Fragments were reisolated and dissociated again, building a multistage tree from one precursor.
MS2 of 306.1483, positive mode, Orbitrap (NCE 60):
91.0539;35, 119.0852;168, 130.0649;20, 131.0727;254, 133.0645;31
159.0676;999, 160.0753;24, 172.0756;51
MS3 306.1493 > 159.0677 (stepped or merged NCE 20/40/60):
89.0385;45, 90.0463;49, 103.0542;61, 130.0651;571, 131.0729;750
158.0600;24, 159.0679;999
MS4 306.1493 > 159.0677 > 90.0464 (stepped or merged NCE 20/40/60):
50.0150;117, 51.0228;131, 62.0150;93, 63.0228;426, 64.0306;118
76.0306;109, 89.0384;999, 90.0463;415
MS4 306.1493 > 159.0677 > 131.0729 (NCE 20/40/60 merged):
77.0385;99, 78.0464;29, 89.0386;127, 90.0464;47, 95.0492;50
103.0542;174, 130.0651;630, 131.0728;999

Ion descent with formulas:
C20H20NO2+ -(C10H11O)-> C10H9NO+ -(C3H3NO)-> C7H6+
C20H20NO2+ -(C10H11O)-> C10H9NO+ -(CO)-> C9H9N+
{"adduct": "[M+H]+", "formula": "C20H19NO2", "smiles": "Cc1ccc2cccc(OCC(=O)c3ccc(C)c(C)c3)c2n1"}
